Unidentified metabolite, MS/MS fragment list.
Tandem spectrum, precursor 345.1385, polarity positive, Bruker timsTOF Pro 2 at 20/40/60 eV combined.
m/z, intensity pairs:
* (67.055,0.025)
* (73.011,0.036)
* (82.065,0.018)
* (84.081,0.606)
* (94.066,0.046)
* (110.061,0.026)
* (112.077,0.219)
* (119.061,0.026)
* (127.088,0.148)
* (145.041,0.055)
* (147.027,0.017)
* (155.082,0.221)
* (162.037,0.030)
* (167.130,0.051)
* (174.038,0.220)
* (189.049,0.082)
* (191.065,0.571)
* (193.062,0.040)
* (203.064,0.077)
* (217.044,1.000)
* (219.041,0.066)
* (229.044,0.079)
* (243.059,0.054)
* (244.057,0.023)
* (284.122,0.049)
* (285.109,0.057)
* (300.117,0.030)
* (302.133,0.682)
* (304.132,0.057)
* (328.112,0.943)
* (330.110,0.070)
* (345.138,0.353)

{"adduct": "[M+H]+", "formula": "C17H20N4O2S", "name": "N3-[3-(4-methyl-1,3-thiazol-2-yl)phenyl]piperidine-1,3-dicarboxamide", "smiles": "c1ccc(NC(=O)C2CCCN(C(N)=O)C2)cc1-c1nc(C)cs1"}
